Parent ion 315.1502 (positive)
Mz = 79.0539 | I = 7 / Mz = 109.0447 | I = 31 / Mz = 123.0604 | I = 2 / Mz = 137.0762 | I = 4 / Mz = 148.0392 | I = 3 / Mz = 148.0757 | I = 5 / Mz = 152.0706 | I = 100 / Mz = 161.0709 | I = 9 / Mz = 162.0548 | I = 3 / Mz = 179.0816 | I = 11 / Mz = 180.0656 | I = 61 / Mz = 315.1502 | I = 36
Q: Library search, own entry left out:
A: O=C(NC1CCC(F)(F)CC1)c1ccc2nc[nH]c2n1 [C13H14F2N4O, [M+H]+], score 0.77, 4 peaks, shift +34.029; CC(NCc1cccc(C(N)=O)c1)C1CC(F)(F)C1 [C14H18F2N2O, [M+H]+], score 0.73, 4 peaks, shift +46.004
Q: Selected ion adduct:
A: [M+H]+
Q: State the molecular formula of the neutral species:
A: C18H19FN2O2
Q: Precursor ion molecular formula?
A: C18H20FN2O2+
Q: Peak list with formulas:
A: 179.0816 C9H11N2O2+; 161.0709 C9H9N2O+; 148.0757 C9H10NO+; 109.0447 C7H6F+; 79.0539 C6H7+
Q: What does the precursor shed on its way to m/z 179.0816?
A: C9H9F
Q: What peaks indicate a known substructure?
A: 109.0447 = fluorobenzyl
Q: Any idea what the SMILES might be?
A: CC(Cc1ccccc1F)NC(=O)c1cc2c(cn1)OCCC2
Q: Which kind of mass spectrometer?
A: Orbitrap ID-X
Q: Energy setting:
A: NCE 20/30/60 merged
